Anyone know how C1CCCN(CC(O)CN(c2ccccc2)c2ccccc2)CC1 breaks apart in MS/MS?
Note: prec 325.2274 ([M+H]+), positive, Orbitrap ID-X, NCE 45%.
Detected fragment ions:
over 30%: m/z 112.1117 [C7H14N+], 156.1379 [C9H18NO+], 182.0962 [C13H12N+]
5 to 30%: m/z 58.0649 [C3H8N+], 104.0491 [C7H6N+], 208.1119 [C15H14N+]
